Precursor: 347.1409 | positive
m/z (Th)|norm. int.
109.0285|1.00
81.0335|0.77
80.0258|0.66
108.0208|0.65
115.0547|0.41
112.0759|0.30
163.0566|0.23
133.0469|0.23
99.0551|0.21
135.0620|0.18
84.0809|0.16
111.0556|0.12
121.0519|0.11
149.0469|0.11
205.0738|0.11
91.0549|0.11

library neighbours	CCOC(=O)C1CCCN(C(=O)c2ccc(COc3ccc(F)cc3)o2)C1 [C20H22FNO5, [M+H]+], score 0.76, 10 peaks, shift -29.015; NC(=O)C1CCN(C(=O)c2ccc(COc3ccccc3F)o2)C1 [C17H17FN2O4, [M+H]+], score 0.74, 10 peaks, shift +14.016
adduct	[M+H]+
neutral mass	346.1329
formula	C18H19FN2O4
fragments	112.0759 C6H10NO+; 109.0285 C6H5O2+; 108.0208 C6H4O2+; 81.0335 C5H5O+; 80.0258 C5H4O+
groups	amide, lactam, benzene ring, furan, aryl fluoride
smiles	CN1CC(NC(=O)c2ccc(COc3ccc(F)cc3)o2)CCC1=O
name	5-[(4-fluorophenoxy)methyl]-N-(1-methyl-6-oxopiperidin-3-yl)furan-2-carboxamide
instrument	Bruker timsTOF Pro 2
collision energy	60 eV
ccs	175.0
